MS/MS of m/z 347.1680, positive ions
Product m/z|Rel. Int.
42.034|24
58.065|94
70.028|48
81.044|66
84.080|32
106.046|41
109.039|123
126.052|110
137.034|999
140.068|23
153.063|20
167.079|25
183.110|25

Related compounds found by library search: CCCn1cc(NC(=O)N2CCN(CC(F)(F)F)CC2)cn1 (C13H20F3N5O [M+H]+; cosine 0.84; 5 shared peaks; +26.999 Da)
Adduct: [M+H]+
Formula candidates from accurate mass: C20H24ClFN2 (-1.4 ppm), C15H21F3N4O2 (-2.7 ppm), C21H19FN4 (+3.9 ppm), C8H21F3N10S (-4.7 ppm), C17H25ClF2N2O (-4.7 ppm); 28 CHNOPSFCl formulas within 5 ppm
Which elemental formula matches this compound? C15H21F3N4O2
Total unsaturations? 6
What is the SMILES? CCOc1ncccc1NC(=O)N1CCN(CC(F)(F)F)C(C)C1
Instrument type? Orbitrap ID-X
Collision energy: 60% (normalized)
